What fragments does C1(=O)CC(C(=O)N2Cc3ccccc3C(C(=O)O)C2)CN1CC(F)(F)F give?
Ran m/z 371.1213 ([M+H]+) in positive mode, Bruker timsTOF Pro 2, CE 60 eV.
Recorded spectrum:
92.032:9[C3H4F2N+] 105.071:8 110.021:19[C3H3F3N+] 112.038:28[C3H5F3N+] 115.055:36 117.058:8[C5H8FNO+] 130.066:66[C6H9FNO+] 132.082:100 133.066:9 138.054:17[C5H7F3N+] 146.042:14 166.048:10[C6H7F3NO+]
Collision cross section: 177.9
